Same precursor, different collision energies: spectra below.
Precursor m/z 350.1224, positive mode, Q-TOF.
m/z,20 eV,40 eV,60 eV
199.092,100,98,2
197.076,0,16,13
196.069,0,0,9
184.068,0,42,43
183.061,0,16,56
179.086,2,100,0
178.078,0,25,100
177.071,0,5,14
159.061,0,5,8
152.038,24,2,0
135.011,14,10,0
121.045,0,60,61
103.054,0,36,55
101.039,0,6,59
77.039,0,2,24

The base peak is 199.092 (C14H12F+) when the collision energy is low and 178.078 (C14H10+) when it is high.
- Name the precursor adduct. [M+H]+
- Identify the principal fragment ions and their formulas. 199.092 C14H12F+, 197.076 C14H10F+, 179.086 C11H12FO+, 178.078 C14H10+, 177.071 C11H10FO+, 152.038 C4H10NO3S+, 135.011 C4H7O3S+, 121.045 C8H6F+
- Formula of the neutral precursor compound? C18H20FNO3S
- Suggested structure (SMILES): CS(=O)(=O)CCC(=O)NC(Cc1ccccc1)c1ccccc1F
